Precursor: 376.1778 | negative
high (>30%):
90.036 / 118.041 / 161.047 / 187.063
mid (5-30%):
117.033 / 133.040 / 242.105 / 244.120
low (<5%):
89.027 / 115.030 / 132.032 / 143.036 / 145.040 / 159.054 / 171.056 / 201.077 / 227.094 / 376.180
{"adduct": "[M-H]-", "candidate_formulas": "C13H24F5N5O2 (+0.2 ppm), C21H23N5O2 (-0.3 ppm), C14H29F2NO8 (-2.8 ppm), C19H28N3O3P (-4.6 ppm), C16H29ClFN5S (+9.2 ppm); 59 CHNOPSFCl formulas within 10 ppm", "formula": "C21H23N5O2", "fragments": "244.120 C12H14N5O-; 242.105 C12H12N5O-; 187.063 C9H7N4O-; 161.047 C7H5N4O-; 143.036 C7H3N4-; 133.040 C7H5N2O-; 118.041 C6H4N3-; 90.036 C6H4N-", "smiles": "O=C(NC1CCN(C(=O)CCc2ccccc2)CC1)c1cccc2nn[nH]c12", "name": "N-[1-(3-phenylpropanoyl)piperidin-4-yl]-1H-1,2,3-benzotriazole-7-carboxamide", "instrument": "Bruker timsTOF Pro 2", "collision_energy": "60 eV", "ccs": "193.1"}
